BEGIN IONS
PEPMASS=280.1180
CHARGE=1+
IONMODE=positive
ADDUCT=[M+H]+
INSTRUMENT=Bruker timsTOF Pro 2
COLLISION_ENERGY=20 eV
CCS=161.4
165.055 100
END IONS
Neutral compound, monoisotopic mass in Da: 279.1107
What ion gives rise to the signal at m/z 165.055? C9H9O3+
If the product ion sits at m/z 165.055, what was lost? C5H9NO2
Which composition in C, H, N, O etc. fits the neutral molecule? C14H17NO5
Unsaturation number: 7
Candidate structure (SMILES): COc1ccc(C(=O)NC2(C(=O)O)CCC2)c(OC)c1
